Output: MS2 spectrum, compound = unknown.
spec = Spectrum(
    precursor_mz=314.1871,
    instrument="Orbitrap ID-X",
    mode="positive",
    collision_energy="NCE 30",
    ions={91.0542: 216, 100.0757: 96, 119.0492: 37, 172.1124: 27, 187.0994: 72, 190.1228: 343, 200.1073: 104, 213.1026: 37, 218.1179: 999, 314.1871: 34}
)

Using [M+H]+, the arithmetic 314.1871 - 1.0073 gives 313.1798 Da for M.
There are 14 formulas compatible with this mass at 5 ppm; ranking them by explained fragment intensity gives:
C18H23N3O2 +2.5 ppm, 100%
C9H25FN7O2P +2.2 ppm, 83%
C8H21F2N9O2 +3.8 ppm, 83%
C10H25ClFN7O +1.6 ppm, 82%
C15H24FN3O3 -1.1 ppm, 36%
Best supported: C18H23N3O2, mass error +2.5 ppm, RDBE 9.
Going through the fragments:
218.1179 C13H16NO2+, loss of C5H8N2
213.1026 C13H13N2O+, loss of C5H11NO
200.1073 C13H14NO+, loss of C5H10N2O
190.1228 C12H16NO+, loss of C6H8N2O
187.0994 C12H13NO+, loss of C6H11N2O
119.0492 C8H7O+, loss of C10H17N3O
100.0757 C5H10NO+, loss of C13H14N2O
91.0542 C7H7+, loss of C11H17N3O2; benzyl/tropylium
Annotation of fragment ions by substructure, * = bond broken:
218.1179 *Cc1ccc(C(=O)N2CCC(CO)C2)cc1
213.1026 *C(=O)c1ccc(Cn2nc(C)cc2C)cc1
200.1073 *Cc1ccc(C(=O)N2CCC(C*)C2)cc1
119.0492 *Cc1ccc(C(*)=O)cc1
Match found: C18H23N3O2 / Cc1cc(C)n(Cc2ccc(C(=O)N3CCC(CO)C3)cc2)n1
The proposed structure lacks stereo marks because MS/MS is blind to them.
